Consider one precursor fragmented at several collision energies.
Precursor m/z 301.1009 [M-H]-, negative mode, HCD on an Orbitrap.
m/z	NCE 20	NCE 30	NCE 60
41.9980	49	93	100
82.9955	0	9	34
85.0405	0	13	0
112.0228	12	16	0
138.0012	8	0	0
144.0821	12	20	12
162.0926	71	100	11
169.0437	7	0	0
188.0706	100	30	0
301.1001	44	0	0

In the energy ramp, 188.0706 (C11H10NO2-) starts as the base peak and 41.9980 (CNO-) ends as it.
What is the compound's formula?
C16H18N2O2S
Proposed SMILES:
O=C(NCc1cccs1)NCC1(O)CCc2ccccc21
